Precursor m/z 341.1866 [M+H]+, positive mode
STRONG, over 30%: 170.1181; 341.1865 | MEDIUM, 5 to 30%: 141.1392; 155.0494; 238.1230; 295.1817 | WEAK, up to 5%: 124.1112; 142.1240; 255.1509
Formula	C20H24N2O3
Groups	carboxylic acid; amide; tertiary amine; benzene ring; piperidine
Smiles	CCC(C(=O)O)N1CCCC(NC(=O)c2ccc3ccccc3c2)C1
Instrument	Bruker timsTOF Pro 2
Collision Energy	20 eV
Ccs	191.6
